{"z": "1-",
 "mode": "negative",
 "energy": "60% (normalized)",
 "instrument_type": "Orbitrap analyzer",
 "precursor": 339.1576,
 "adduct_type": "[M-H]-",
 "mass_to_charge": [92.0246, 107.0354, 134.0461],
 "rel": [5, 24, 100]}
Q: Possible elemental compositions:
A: C17H20N6O2 (+0.3 ppm), C14H24ClF3N4 (+2.1 ppm), C12H20F4N6O (+4.1 ppm); 25 CHNOPSFCl formulas within 5 ppm
Q: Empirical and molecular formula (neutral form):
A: C17H20N6O2
Q: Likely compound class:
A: Organic acids and derivatives > Carboxylic acids and derivatives
Q: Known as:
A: N-(1-hydroxy-3-phenylpropan-2-yl)-3-(9H-purin-6-ylamino)propanamide
Q: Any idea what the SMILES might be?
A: O=C(CCNc1ncnc2nc[nH]c12)NC(CO)Cc1ccccc1
